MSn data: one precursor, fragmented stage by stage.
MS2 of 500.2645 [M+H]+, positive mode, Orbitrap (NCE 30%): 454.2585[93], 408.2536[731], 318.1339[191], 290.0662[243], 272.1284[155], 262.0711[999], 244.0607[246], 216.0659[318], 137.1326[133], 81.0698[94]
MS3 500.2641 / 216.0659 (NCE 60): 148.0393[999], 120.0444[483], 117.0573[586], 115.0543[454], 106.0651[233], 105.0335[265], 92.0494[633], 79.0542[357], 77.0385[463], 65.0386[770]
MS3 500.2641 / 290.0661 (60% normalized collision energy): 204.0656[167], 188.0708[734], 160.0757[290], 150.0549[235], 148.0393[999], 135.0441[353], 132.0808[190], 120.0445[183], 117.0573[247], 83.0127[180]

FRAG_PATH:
C28H38NO7+, minus C16H28O4 gives C12H10NO3+
C28H38NO7+, minus C14H26O gives C14H12NO6+
Formula	C28H37NO7
Smiles	CC(C)=CCCC(C)=CCCC(C)=CCc1c(O)cc2c(c1O)CN(C(CCC(=O)O)C(=O)O)C2=O
